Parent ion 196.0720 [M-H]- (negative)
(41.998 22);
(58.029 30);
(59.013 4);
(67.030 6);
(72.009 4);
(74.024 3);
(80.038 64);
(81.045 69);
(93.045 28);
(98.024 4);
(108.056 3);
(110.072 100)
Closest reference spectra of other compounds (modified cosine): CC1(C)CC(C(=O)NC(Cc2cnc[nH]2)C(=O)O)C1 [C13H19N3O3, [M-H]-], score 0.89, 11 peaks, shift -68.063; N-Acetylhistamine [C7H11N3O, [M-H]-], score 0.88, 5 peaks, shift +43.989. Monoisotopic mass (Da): 197.0800. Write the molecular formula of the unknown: C8H11N3O3. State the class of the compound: Organic acids and derivatives > Carboxylic acids and derivatives > Amino acids, peptides, and analogues. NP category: Amino acids and Peptides / Small peptides / Dipeptides. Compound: N-Acetyl-L-histidine. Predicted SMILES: CC(=O)NC(Cc1cnc[nH]1)C(=O)O. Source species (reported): Caenorhabditis elegans. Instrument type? Orbitrap ID-X. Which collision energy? 60% (normalized).
